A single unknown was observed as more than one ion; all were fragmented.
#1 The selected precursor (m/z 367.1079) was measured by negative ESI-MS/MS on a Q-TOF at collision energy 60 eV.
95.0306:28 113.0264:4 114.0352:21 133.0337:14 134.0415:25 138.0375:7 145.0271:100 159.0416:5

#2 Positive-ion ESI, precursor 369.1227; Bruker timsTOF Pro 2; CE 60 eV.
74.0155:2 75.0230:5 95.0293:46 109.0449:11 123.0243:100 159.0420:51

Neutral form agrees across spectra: 368.1152 from 367.1079 as [M-H]-; 368.1154 from 369.1227 as [M+H]+.
What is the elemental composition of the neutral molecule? C18H16F4N2O2
MS2 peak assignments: from the [M+H]+ precursor, 159.0420 C8H6F3+; 123.0243 C7H4FO+; 109.0449 C7H6F+; 95.0293 C6H4F+; 75.0230 C6H3+
What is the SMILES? CN(Cc1ccc(C(F)(F)F)cc1)C(=O)CNC(=O)c1ccc(F)cc1
Putative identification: 2-[(4-fluorophenyl)formamido]-N-methyl-N-{[4-(trifluoromethyl)phenyl]methyl}acetamide
